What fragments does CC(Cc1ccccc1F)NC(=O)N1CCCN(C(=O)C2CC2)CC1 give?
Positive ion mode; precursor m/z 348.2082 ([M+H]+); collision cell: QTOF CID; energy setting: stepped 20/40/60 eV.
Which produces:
mass = 69.0336 | h = 8 | label = C4H5O+; mass = 84.0809 | h = 3 | label = C5H10N+; mass = 98.0607 | h = 3 | label = C5H8NO+;
mass = 101.1079 | h = 40 | label = C5H13N2+; mass = 109.0452 | h = 5 | label = C7H6F+; mass = 126.0918 | h = 22 | label = C7H12NO+;
mass = 127.0878 | h = 14 | label = C6H11N2O+; mass = 169.1341 | h = 100 | label = C9H17N2O+; mass = 195.1126 | h = 3 | label = C10H15N2O2+;
mass = 348.2074 | h = 9 | label = C19H27FN3O2+
Collision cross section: 174.0
